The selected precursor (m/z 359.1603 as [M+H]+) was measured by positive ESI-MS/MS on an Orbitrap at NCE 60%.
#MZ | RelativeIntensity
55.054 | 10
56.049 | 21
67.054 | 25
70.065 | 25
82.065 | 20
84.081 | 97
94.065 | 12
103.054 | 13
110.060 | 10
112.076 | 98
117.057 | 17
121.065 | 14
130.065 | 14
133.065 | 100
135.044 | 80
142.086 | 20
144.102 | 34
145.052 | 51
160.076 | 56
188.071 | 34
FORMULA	C19H22N2O5
SMILES	COC(=O)C1CCN(C(=O)Cc2cc(-c3ccc(OC)cc3)on2)CC1
